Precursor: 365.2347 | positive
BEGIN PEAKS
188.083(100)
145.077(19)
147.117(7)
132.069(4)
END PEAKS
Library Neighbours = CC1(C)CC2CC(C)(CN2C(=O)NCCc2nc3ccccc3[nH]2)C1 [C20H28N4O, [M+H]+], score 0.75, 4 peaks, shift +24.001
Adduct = [M+H]+
Neutral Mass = 364.2263
Candidate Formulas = C22H28N4O (+3.1 ppm), C11H28N10O4 (-5.7 ppm), C19H32N4OS (-6.2 ppm); 28 CHNOPSFCl formulas within 10 ppm
Formula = C22H28N4O
Groups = urea, benzene ring, pyridine, imidazole
Smiles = CN(Cc1ccc(C(C)(C)C)cc1)C(=O)NCCc1cn2ccccc2n1
Instrument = Bruker timsTOF Pro 2
Collision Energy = 40 eV
Ccs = 195.2
